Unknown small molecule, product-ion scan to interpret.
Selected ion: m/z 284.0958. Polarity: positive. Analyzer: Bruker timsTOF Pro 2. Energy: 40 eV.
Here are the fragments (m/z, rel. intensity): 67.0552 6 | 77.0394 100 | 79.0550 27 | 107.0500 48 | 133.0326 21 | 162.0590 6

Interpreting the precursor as [M+H]+ gives M = 284.0958 - 1.0073, i.e. 283.0885 Da.
25 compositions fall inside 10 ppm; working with C13H17NO4S (+2.5 ppm; RDBE 6).
With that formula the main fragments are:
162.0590 C6H12NO2S+, loss of C7H6O2
133.0326 C5H9O2S+, loss of C8H9NO2
107.0500 C7H7O+, loss of C6H11NO3S
79.0550 C6H7+, loss of C7H11NO4S
77.0394 C6H5+, loss of C7H13NO4S; phenyl
67.0552 C5H7+, loss of C8H11NO4S
Which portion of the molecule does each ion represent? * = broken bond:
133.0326 *C1CCS(=O)(=O)CC1
107.0500 *COc1ccccc1
79.0550 *c1ccccc1
77.0394 *c1ccccc1
In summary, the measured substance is O=C(COc1ccccc1)NC1CCS(=O)(=O)CC1, of composition C13H17NO4S.
